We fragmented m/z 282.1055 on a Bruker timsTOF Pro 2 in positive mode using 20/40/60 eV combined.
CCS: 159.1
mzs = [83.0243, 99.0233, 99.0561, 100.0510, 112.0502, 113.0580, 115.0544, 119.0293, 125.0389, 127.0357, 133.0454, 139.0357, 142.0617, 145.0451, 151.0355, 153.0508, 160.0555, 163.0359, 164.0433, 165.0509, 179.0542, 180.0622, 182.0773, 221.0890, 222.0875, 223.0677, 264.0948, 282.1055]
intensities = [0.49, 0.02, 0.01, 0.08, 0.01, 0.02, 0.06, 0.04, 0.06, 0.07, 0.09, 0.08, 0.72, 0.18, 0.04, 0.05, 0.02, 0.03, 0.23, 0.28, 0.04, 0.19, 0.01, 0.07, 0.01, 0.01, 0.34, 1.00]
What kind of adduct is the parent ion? [M+H]+. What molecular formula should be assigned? C13H13F2N3O2. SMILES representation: Cc1nnc(N2CC(O)CC2c2ccc(F)c(F)c2)o1.
